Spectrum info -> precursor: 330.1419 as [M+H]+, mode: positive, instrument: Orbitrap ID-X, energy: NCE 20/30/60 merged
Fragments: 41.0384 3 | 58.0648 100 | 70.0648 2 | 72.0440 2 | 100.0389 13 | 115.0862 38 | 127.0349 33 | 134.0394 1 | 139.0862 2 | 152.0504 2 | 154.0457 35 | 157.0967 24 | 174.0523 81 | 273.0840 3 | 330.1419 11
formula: C15H18F3N3O2
smiles: NC(CC(=O)NCC(=O)NC1CC1)Cc1cc(F)c(F)cc1F
